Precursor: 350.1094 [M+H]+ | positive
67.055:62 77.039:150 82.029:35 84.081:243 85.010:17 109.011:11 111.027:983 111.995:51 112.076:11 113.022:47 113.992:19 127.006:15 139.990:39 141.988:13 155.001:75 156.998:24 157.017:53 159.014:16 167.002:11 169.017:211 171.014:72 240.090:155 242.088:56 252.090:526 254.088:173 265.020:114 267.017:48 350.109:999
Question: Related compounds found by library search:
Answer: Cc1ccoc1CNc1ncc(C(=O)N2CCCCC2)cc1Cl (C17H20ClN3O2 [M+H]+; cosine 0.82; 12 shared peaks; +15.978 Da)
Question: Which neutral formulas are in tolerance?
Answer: C17H20ClN3OS (+1.6 ppm), C8H21Cl2N7O4 (-3.1 ppm), C13H19NO10 (+3.5 ppm), C12H20FN5O2S2 (-6.1 ppm), C9H21FN3O8P (-8.3 ppm); 86 CHNOPSFCl formulas within 10 ppm
Question: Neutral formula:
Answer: C17H20ClN3OS
Question: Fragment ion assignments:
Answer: 252.090 C12H15ClN3O+; 240.090 C11H15ClN3O+; 169.017 C7H6ClN2O+; 111.027 C6H7S+; 84.081 C5H10N+
Question: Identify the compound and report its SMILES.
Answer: N(CCc1ccsc1)c1ncc(C(=O)N2CCCCC2)cc1Cl
Question: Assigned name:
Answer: 3-chloro-5-(piperidine-1-carbonyl)-N-[2-(thiophen-3-yl)ethyl]pyridin-2-amine
Question: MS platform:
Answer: Bruker timsTOF Pro 2
Question: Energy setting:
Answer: stepped 20/40/60 eV
Question: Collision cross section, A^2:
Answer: 182.2
